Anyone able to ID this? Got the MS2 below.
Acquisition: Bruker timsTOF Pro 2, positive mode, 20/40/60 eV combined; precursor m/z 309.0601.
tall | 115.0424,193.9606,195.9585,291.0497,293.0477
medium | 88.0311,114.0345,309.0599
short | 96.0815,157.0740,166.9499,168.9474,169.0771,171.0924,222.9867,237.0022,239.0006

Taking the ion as [M+H]+, the neutral mass is 309.0601 - 1.0073 = 308.0528 Da.
The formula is C14H17BrN2O (+1.3 ppm, RDBE 7).
Formulas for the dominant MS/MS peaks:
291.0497 C14H16BrN2+, loss of water (H2O)
237.0022 C10H10BrN2+, loss of C4H8O
193.9606 C8H5BrN+, loss of C6H13NO
166.9499 C7H4Br+, loss of C7H14N2O
115.0424 C8H5N+, loss of C6H13BrNO
114.0345 C8H4N+, loss of C6H14BrNO
The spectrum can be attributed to 3-bromo-4-{[(2-cyclopropyl-2-hydroxyethyl)(methyl)amino]methyl}benzonitrile, C14H17BrN2O, C(c1ccc(C#N)cc1Br)N(C)CC(O)C1CC1.
